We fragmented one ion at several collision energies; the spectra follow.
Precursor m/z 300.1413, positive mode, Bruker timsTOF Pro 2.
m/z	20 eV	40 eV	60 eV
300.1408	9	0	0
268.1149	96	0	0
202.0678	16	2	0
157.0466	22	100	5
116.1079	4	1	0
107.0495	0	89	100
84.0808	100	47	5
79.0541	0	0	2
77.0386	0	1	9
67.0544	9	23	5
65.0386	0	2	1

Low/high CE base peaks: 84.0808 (C5H10N+) / 107.0495 (C7H7O+).
Adduct: [M+H]+
Fragments: 268.1149 C14H16F2NO2+; 202.0678 C9H10F2NO2+; 157.0466 C8H7F2O+; 107.0495 C7H7O+; 84.0808 C5H10N+; 67.0544 C5H7+
Formula: C15H19F2NO3
Name: 2-[4-(difluoromethoxy)phenyl]-N-[(1R,2S)-2-(methoxymethyl)cyclobutyl]acetamide
Smiles: O=C(Cc1ccc(OC(F)F)cc1)NC1CCC1COC
